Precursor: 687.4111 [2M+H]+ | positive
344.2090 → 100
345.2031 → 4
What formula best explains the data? C18H25N5O2
Which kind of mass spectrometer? Bruker timsTOF Pro 2
Which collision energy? 20/40/60 eV combined
CCS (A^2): 263.0
